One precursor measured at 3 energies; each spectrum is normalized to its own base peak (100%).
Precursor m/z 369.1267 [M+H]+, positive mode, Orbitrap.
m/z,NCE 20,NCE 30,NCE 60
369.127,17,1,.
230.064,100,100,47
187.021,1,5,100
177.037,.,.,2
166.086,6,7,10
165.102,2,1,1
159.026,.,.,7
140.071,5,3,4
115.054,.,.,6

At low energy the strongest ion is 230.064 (C13H12NOS+), but at high energy 187.021 (C11H7OS+) outgrows it.
- Assign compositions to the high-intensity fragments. 230.064 C13H12NOS+, 187.021 C11H7OS+
- Anyone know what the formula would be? C20H20N2O3S
- Putative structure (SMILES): COc1cc(C)n(CCNC(=O)c2ccc(-c3ccsc3)cc2)c(=O)c1
